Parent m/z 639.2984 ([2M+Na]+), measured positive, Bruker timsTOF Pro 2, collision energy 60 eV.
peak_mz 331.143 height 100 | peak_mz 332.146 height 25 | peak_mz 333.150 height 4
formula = C16H21FN2O3
fragments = 331.143 C16H21FN2NaO3+
